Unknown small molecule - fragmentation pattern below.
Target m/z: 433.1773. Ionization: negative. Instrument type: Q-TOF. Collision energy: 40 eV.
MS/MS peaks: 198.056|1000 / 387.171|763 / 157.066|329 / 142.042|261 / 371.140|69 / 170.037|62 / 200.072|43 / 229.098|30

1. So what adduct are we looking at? [M+HCOO]-
2. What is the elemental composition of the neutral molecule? C24H24N2O3
3. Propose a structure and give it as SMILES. COc1ccc(C(=O)NCC2CC(=O)N(C)C2c2ccccc2)c2ccccc12
